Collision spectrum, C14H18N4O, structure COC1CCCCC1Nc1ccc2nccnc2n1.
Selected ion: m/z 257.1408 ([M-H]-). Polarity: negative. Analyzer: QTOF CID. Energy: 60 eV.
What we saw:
mz,intensity,formula
89.013,8,
116.026,21,
118.041,9,
132.044,6,
142.043,6,
144.056,100,C8H6N3-
144.061,25,
145.051,63,C7H5N4-
155.049,9,
170.071,21,C10H8N3-
195.070,7,
CCS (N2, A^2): 162.8
